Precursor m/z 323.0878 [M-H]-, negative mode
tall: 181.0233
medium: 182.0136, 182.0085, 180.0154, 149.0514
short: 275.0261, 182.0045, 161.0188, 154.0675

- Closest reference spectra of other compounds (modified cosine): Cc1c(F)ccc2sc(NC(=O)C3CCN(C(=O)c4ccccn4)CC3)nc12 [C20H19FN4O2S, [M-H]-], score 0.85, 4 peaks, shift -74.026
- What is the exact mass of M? 324.0944
- Which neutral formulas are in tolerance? C8H17FN8OS2 (0.0 ppm), C15H17FN2O3S (+2.1 ppm), C12H22Cl2N4S (+2.6 ppm), C12H15F3N2O5 (+5.5 ppm), C11H17FN2O8 (-5.6 ppm); 76 CHNOPSFCl formulas within 10 ppm
- Predicted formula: C15H17FN2O3S
- Which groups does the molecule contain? ester, amide, methoxy, benzene ring, thiazole, aryl fluoride
- What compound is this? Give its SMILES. COC(=O)CC(C)CC(=O)Nc1nc2c(C)c(F)ccc2s1
- MS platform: Bruker timsTOF Pro 2
- Energy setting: 60 eV
- CCS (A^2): 179.1
